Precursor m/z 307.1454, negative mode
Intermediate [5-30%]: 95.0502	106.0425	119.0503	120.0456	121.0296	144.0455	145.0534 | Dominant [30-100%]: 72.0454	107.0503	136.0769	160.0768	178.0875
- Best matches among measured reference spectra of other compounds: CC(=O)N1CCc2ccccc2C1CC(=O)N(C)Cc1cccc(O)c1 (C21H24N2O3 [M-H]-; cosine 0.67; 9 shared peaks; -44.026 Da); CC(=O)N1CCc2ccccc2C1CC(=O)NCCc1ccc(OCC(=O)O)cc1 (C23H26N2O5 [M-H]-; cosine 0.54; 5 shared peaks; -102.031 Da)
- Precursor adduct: [M-H]-
- What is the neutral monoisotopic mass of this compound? 308.1525
- MolecularFormula: C19H20N2O2
- Give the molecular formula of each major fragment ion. 178.0875 C10H12NO2-, 107.0503 C7H7O-, 72.0454 C3H6NO-
- Can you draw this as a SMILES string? CN(Cc1cccc(O)c1)C(=O)CCc1c[nH]c2ccccc12
- Which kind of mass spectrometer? Orbitrap ID-X
- CE: NCE 60
